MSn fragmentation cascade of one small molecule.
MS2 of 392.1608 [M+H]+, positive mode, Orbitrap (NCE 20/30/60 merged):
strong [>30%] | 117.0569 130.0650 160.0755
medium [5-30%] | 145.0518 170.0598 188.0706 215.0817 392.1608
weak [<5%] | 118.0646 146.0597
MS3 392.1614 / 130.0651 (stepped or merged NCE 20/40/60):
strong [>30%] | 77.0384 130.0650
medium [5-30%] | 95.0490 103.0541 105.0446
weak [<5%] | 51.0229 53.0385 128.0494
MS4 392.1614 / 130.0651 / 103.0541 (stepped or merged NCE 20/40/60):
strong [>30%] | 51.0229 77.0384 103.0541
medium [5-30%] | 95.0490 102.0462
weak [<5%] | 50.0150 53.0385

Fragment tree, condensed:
C22H22N3O4+, minus C13H14N2O4 gives C9H8N+, minus CHN gives C8H7+
Composition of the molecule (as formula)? C22H21N3O4. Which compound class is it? Organic acids and derivatives > Carboxylic acids and derivatives. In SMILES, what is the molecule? COc1ccc2c(ccn2CC(=O)NC(Cc2c[nH]c3ccccc23)C(=O)O)c1.
